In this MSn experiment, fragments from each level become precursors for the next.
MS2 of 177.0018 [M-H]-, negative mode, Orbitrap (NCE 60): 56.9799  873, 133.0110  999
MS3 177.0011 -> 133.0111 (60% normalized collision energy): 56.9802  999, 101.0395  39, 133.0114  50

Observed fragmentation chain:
C9H5O2S- -(CO2)-> C8H5S-
FORMULA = C9H6O2S
CLASS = Benzothiophenes / 1-benzothiophenes
SMILES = O=C(O)c1cc2ccccc2s1
NAME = Benzo[b]thiophene-2-carboxylic acid
